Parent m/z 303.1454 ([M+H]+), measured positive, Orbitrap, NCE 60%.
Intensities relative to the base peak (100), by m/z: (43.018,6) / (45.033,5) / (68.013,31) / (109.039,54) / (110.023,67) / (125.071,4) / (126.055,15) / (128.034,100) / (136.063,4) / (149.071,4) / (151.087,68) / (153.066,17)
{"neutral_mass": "302.1379", "fragments": "153.066 C7H9N2O2+, 151.087 C8H11N2O+, 149.071 C8H9N2O+, 136.063 C7H8N2O+, 125.071 C6H9N2O+, 110.023 C5H4NO2+, 109.039 C5H5N2O+, 68.013 C3H2NO+", "formula": "C15H18N4O3", "smiles": "c1c(OC)ccnc1N1CCN(C(=O)c2ncoc2C)CC1", "name": "1-(4-methoxypyridin-2-yl)-4-(5-methyl-1,3-oxazole-4-carbonyl)piperazine"}
